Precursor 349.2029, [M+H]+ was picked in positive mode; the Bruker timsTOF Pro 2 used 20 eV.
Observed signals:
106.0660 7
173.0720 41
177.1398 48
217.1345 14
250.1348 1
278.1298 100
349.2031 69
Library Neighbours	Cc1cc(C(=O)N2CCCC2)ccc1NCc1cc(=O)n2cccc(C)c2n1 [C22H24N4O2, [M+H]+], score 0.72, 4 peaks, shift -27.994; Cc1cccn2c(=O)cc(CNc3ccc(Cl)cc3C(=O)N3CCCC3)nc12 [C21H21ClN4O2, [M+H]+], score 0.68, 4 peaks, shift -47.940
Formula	C21H24N4O
Precursor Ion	C21H25N4O+
Fragments	278.1298 C17H16N3O+, 177.1398 C11H17N2+, 173.0720 C10H9N2O+
Neutral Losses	C4H9N (pyrrolidine) to 278.1298
Smiles	Cc1nc2ccccc2n1CC(=O)Nc1ccccc1CN1CCCC1
Name	2-(2-methyl-1H-1,3-benzodiazol-1-yl)-N-{2-[(pyrrolidin-1-yl)methyl]phenyl}acetamide
